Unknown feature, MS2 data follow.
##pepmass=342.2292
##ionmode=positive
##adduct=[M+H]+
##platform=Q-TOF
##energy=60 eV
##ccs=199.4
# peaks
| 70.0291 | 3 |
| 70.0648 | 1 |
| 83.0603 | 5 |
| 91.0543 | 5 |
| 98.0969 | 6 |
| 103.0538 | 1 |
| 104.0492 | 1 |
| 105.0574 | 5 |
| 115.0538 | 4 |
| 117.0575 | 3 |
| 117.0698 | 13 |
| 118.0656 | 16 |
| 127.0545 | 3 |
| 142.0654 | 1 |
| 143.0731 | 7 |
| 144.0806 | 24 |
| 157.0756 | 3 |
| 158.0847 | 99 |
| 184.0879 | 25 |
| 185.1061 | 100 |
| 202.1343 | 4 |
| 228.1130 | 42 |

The [M+H]+ assignment implies a neutral mass of 342.2292 - 1.0073 = 341.2219 Da.
We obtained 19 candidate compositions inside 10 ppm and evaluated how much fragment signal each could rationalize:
C19H27N5O +1.1 ppm, 100%
C16H28FN5O2 -2.3 ppm, 51%
C11H31N7O3S +3.0 ppm, 41%
C17H32N3O2P -3.8 ppm, 51%
C18H31NO5 +5.0 ppm, 33%
Chosen: C19H27N5O. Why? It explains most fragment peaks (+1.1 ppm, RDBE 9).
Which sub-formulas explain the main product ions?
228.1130 C13H14N3O+, loss of C6H14N2
185.1061 C12H13N2+, loss of C7H15N3O
184.0879 C11H10N3+, loss of C8H18N2O
158.0847 C10H10N2+, loss of C9H18N3O
118.0656 C8H8N+, loss of C11H20N4O
Each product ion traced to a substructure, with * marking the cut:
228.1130 *C(=O)NC(C)c1ccc(-n2ccnc2C)cc1
185.1061 *C(C)c1ccc(-n2ccnc2C)cc1
158.0847 *c1ccc(-n2ccnc2C)cc1
118.0656 *NC(C)c1ccc(*)cc1
Structure: Cc1nccn1-c1ccc(C(C)NC(=O)NC2CCN(C)CC2)cc1 (C19H27N5O).
